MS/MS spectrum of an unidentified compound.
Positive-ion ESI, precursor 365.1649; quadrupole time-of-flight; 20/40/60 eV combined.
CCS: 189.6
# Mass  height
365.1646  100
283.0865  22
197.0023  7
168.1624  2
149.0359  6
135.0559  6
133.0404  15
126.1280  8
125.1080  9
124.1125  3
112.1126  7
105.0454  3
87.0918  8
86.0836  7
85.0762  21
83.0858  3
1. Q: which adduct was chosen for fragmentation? [M+H]+
2. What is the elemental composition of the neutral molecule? C17H24N4O3S
3. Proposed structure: O=c1[nH]c2ccc(S(=O)(=O)N3CCN(C4CCCCC4)CC3)cc2[nH]1
